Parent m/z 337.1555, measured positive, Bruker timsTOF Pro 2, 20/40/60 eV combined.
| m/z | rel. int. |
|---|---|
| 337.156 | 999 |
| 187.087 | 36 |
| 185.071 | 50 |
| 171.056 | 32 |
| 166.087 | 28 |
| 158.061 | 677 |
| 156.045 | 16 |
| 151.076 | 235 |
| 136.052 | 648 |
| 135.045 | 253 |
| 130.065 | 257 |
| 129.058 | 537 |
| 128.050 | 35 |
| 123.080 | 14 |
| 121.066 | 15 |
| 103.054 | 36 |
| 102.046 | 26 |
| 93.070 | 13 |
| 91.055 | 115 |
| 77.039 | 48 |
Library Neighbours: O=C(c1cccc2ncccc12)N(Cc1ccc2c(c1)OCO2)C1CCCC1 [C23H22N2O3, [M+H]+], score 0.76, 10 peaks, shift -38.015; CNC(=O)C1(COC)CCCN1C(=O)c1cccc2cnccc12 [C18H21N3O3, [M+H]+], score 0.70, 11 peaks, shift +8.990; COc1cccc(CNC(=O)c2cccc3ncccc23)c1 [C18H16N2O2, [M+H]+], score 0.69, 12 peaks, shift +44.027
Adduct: [M+H]+
Candidate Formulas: C20H20N2O3 (+2.5 ppm), C20H20F4 (-5.6 ppm), C11H23F3N2O6 (-7.7 ppm); 53 CHNOPSFCl formulas within 10 ppm
Formula: C20H20N2O3
Fragments: 185.071 C11H9N2O+, 158.061 C10H8NO+, 151.076 C9H11O2+, 136.052 C8H8O2+, 135.045 C8H7O2+, 130.065 C9H8N+, 129.058 C9H7N+, 91.055 C7H7+
Smiles: COc1cccc(CN(C)C(=O)c2cccc3ncccc23)c1OC
